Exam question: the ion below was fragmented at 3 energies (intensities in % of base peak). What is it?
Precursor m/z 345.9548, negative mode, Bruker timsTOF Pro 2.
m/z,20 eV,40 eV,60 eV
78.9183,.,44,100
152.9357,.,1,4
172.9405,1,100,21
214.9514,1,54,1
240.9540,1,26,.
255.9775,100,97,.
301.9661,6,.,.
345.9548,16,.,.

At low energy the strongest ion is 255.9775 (C10H8BrFNO-), but at high energy 78.9183 (Br-) outgrows it.
1. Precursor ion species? [M-H]-
2. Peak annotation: 255.9775 C10H8BrFNO-; 172.9405 C6H3BrF-; 78.9183 Br-
3. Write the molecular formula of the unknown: C12H11BrFNO3S
4. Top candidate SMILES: N(C(=O)c1ccc(Br)c(F)c1)C1(C(=O)O)CCSC1
